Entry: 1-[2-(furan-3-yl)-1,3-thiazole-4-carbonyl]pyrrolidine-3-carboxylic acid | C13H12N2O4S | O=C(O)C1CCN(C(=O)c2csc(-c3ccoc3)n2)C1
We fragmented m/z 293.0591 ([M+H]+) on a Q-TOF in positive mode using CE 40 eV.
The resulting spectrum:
big peaks: 177.996 | mid-size peaks: 106.030 150.001 | small peaks: 122.007 196.007
CCS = 163.4
